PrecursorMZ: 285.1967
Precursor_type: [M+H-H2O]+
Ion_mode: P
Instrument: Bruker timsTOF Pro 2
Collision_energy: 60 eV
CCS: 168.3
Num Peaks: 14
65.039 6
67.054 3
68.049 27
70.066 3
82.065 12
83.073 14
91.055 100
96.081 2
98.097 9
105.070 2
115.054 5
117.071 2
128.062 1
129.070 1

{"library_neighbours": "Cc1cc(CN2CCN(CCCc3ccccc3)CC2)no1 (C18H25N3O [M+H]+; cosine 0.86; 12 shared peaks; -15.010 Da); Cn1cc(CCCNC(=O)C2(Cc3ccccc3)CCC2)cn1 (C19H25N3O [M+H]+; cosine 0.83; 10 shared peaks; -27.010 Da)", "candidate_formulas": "C11H26N8S (-0.4 ppm), C18H26N2O2 (+1.9 ppm), C13H27ClN6 (+4.7 ppm), C11H23FN8O (+7.0 ppm); 11 CHNOPSFCl formulas within 10 ppm", "formula": "C18H26N2O2", "fragments": "115.054 C9H7+, 98.097 C6H12N+, 91.055 C7H7+, 83.073 C5H9N+, 82.065 C5H8N+, 68.049 C4H6N+, 67.054 C5H7+, 65.039 C5H5+", "smiles": "CN(CC(O)C1CC1)C(=O)NCC1(c2ccccc2)CCC1", "name": "3-(2-cyclopropyl-2-hydroxyethyl)-3-methyl-1-[(1-phenylcyclobutyl)methyl]urea"}
